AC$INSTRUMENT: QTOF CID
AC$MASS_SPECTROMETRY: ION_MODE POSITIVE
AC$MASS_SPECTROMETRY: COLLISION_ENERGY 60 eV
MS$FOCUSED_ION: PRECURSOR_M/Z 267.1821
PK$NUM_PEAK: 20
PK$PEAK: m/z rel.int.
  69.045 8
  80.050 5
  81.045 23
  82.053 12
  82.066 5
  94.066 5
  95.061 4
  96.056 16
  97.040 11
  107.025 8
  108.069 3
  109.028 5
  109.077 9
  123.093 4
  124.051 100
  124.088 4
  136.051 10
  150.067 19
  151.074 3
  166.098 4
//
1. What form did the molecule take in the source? [M+H]+
2. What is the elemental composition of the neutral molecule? C13H22N4O2
3. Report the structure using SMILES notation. CC(C)c1nn(C)cc1NC(=O)NC1(CO)CCC1
